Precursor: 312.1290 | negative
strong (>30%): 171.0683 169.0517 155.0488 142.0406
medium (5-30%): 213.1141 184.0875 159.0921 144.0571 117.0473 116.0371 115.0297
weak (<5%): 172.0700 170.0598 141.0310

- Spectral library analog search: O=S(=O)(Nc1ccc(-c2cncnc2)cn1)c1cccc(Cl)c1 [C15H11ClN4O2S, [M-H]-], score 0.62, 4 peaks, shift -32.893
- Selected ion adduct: [M-H]-
- Candidate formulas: C16H19N5S (+0.5 ppm), C13H20FN5OS (-3.1 ppm), C8H18ClF2N9 (+6.7 ppm); 32 CHNOPSFCl formulas within 10 ppm
- Which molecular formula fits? C16H19N5S
- Identify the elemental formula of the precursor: C16H18N5S-
- Structure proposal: CC(C)n1cnc2ccc(CNc3nc(C4CC4)ns3)cc21
- Instrument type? Bruker timsTOF Pro 2
- CE: 60 eV
- CCS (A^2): 181.1
